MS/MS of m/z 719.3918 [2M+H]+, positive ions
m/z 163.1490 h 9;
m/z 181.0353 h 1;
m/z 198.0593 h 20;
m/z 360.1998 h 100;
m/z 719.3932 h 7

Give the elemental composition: C21H29NO2S. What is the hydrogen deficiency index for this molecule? 8. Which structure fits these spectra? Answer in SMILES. CC(NC(=O)Cc1ccc(S(C)=O)cc1)C12CC3CC(CC(C3)C1)C2. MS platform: Bruker timsTOF Pro 2. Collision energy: stepped 20/40/60 eV. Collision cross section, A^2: 270.6.
